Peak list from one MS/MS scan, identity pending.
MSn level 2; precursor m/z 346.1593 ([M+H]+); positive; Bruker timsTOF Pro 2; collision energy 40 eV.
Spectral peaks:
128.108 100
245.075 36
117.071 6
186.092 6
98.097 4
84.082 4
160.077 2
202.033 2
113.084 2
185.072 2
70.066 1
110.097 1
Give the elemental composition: C18H23N3O2S. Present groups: tertiary amine, thioether, benzene ring, morpholine, pyrimidine. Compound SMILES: Cc1c(-c2ccccc2)[nH]c(SCCN2CCOC(C)C2)nc1=O. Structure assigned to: 5-methyl-2-{[2-(2-methylmorpholin-4-yl)ethyl]sulfanyl}-6-phenyl-1,4-dihydropyrimidin-4-one.
